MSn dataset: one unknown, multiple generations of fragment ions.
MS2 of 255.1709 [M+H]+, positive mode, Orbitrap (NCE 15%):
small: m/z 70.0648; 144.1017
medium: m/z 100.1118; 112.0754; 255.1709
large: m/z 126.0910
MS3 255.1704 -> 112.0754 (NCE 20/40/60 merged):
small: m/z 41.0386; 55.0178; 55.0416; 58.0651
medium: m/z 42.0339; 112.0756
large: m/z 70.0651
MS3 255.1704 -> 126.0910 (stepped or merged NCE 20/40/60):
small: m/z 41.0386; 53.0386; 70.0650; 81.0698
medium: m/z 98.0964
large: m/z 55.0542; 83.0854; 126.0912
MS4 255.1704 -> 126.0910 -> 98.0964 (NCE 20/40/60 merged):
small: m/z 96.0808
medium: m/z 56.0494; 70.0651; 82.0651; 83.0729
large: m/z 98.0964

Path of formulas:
C13H23N2O3+ -(C7H13NO2)-> C6H10NO+
C13H23N2O3+ -(C6H11NO2)-> C7H12NO+ -(CO)-> C6H12N+
Provide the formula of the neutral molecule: C13H22N2O3. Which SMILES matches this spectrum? CC1CCCCN1C(=O)N(CCC(=O)O)C1CC1.
